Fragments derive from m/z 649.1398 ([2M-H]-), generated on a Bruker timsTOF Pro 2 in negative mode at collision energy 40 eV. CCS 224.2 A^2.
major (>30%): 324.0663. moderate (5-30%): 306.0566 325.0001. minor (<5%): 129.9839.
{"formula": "C13H15N3O5S"}
